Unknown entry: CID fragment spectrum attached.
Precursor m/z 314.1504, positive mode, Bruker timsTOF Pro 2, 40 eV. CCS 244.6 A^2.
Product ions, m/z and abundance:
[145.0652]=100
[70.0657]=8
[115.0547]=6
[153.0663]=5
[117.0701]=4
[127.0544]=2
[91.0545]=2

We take [M+H]+, so the intact neutral weighs 314.1504 - 1.0073 = 313.1431 Da.
Candidates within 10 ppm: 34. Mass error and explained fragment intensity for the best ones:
C10H19N9OS -0.7 ppm, 100%
C17H19N3O3 +1.5 ppm, 100%
C14H20FN3O4 -2.1 ppm, 98%
C11H20N7O2P +4.8 ppm, 100%
C10H16FN9O2 +6.5 ppm, 100%
Fragment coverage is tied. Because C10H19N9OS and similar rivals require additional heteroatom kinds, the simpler C17H19N3O3 is chosen (+1.5 ppm; RDBE 10).
Main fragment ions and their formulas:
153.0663 C7H9N2O2+, loss of C10H11NO
145.0652 C10H9O+, loss of C7H11N3O2
117.0701 C9H9+, loss of C8H11N3O3
115.0547 C9H7+, loss of C8H13N3O3
70.0657 C4H8N+, loss of C13H12N2O3
Candidate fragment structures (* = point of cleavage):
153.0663 *C(=O)N1CC(=O)N(C2CC2)C1
145.0652 *Cc1oc2ccccc2c1C
70.0657 *CN(*)C1CC1
The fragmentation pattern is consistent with c1(CNC(=O)N2CC(=O)N(C3CC3)C2)oc2ccccc2c1C, formula C17H19N3O3.
